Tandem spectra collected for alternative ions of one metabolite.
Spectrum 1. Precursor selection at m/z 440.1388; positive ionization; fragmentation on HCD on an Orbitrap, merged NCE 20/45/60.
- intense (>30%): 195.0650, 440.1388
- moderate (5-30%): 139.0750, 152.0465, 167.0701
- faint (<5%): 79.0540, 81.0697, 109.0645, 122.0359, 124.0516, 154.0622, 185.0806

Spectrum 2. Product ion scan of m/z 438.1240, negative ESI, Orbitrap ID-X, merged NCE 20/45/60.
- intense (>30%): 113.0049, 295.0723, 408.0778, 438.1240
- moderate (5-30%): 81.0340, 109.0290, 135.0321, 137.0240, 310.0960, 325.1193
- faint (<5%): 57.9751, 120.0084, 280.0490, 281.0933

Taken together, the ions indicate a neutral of 439.1315 from 440.1388 as [M+H]+, 439.1313 from 438.1240 as [M-H]-.
{"formula": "C21H21N5O4S", "fragments": "from the [M+H]+ precursor, 195.0650 C10H11O4+, 167.0701 C9H11O3+, 139.0750 C8H11O2+, 109.0645 C7H9O+", "smiles": "COc1cc(C(=O)Nc2ccc(-c3nn4c(C)nnc4s3)cc2C)cc(OC)c1OC"}
